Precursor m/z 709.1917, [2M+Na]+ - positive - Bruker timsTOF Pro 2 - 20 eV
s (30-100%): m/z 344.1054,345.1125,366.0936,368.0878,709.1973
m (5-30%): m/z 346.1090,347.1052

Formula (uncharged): C16H22ClNO3S
